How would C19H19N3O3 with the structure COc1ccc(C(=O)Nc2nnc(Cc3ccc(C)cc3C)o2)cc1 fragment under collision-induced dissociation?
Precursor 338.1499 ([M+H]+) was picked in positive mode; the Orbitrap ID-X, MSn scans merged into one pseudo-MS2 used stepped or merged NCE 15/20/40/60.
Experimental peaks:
# minor (up to 5%)
79.0542	107.0491
# moderate (5 to 30%)
51.0229	63.0229	64.0307	95.0491	105.0447	125.0596	338.1502
# major (over 30%)
77.0385	92.0256	135.0439
